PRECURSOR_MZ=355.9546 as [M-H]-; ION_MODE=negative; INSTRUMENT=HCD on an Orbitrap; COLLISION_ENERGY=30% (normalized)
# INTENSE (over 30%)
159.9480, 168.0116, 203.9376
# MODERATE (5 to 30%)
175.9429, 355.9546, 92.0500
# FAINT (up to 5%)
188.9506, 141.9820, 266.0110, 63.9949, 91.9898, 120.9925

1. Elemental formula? C14H9Cl2NO4S
2. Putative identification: Dotinurad
3. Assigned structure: O=C(c1cc(Cl)c(O)c(Cl)c1)N1CS(=O)(=O)c2ccccc21
